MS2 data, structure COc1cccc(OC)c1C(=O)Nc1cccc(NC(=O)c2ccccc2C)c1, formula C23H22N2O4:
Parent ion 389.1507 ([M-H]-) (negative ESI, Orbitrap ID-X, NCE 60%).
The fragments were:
41.9980 302
61.9877 257
108.0210 665
123.0446 181
133.0399 402
135.0082 118
159.0191 480
251.0815 999
